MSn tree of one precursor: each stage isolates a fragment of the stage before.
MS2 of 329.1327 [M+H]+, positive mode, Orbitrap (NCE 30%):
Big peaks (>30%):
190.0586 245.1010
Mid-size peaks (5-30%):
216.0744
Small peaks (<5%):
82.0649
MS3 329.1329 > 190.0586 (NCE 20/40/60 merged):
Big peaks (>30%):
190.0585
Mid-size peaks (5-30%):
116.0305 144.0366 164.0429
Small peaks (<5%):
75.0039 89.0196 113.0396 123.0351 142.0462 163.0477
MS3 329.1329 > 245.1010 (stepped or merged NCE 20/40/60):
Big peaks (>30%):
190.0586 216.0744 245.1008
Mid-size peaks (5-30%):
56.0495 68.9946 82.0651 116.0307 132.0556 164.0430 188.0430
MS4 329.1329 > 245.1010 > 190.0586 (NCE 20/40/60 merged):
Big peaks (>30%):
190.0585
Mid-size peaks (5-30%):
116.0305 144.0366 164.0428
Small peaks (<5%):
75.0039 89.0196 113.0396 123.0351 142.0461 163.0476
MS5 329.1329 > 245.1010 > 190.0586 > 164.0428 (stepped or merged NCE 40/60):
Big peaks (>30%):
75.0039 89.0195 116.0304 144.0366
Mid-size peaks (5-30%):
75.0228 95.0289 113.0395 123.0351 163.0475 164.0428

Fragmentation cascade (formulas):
C13H16F3N6O+ -(C6H9N3O)-> C7H7F3N3+
C13H16F3N6O+ -(C3H4N2O)-> C10H12F3N4+ -(C3H5N)-> C7H7F3N3+ -(C2H2)-> C5H5F3N3+
Determine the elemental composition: C13H15F3N6O. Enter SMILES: Cc1nnc(CN2CCN(c3ccc(C(F)(F)F)nn3)CC2)o1.
